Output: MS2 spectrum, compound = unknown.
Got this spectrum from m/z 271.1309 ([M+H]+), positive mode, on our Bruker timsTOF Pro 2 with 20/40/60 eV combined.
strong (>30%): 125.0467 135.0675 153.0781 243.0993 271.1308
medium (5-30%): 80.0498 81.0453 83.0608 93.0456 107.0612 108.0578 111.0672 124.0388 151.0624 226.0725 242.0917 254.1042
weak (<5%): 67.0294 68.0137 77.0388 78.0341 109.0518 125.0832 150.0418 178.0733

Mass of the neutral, [M+H]+ basis: 271.1309 - 1.0073 = 270.1236 Da
Elemental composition C13H14N6O (+2.6 ppm, RDBE 10), picked from 24 formulas within 10 ppm.
Fragments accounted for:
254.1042 C13H12N5O+, loss of ammonia (H3N)
243.0993 C11H11N6O+, loss of ethylene (C2H4)
242.0917 C11H10N6O+, loss of C2H5
226.0725 C11H8N5O+, loss of dimethylamine or ethylamine (C2H7N)
125.0832 C5H9N4+, loss of C8H6N2O
111.0672 C4H7N4+, loss of C9H8N2O
109.0518 C4H5N4+, loss of C9H10N2O
108.0578 C5H6N3+, loss of C8H9N3O
93.0456 C5H5N2+, loss of C8H10N4O
Suggested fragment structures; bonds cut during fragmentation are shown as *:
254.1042 *c1[nH]nc(NCC)c1-c1nc(-c2ccccc2)no1
243.0993 *Nc1n[nH]c(N)c1-c1nc(-c2ccccc2)no1
242.0917 *Nc1n[nH]c(N)c1-c1nc(-c2ccccc2)no1
226.0725 *c1n[nH]c(N)c1-c1nc(-c2ccccc2)no1
These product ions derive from CCNc1n[nH]c(N)c1-c1nc(-c2ccccc2)no1, molecular formula C13H14N6O.
